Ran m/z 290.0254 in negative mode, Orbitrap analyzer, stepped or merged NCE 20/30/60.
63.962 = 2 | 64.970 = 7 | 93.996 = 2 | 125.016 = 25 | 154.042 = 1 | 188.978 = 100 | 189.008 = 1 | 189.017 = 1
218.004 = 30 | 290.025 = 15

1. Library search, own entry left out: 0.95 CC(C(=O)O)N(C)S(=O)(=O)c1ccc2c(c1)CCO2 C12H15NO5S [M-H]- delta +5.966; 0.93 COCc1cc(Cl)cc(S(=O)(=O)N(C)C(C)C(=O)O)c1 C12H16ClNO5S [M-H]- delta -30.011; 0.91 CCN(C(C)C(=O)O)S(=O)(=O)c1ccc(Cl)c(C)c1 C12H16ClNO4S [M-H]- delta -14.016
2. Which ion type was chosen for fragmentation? [M-H]-
3. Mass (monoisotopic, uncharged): 291.0332
4. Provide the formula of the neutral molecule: C11H14ClNO4S
5. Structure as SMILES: Cc1ccc(Cl)cc1S(=O)(=O)N(C)C(C)C(=O)O
